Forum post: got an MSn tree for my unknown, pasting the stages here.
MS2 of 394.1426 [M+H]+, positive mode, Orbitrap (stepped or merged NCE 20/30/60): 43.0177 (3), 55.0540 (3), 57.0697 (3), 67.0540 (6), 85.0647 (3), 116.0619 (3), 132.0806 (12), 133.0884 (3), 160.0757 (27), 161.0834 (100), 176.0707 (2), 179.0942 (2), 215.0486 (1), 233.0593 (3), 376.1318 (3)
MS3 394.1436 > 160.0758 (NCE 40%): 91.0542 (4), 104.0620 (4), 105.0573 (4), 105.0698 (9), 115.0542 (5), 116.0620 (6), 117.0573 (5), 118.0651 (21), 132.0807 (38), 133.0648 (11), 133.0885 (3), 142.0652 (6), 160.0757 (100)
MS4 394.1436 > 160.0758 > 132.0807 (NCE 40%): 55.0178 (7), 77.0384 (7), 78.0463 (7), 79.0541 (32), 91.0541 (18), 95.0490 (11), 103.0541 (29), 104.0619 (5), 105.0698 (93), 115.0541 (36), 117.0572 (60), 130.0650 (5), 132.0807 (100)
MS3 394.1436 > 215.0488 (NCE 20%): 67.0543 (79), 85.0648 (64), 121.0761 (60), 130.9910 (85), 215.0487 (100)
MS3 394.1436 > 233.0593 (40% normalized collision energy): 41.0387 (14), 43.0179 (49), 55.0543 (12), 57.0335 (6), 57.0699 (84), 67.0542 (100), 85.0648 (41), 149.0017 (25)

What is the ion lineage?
C18H24N3O5S+ -(C8H14N2O4S)-> C10H10NO+ -(CO)-> C9H10N+
C18H24N3O5S+ -(C10H13NO2)-> C8H11N2O3S+
Q: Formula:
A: C18H23N3O5S
Q: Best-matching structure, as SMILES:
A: CN(c1cccc(CCC(=O)O)c1)S(=O)(=O)c1cnn(C2CCOCC2)c1
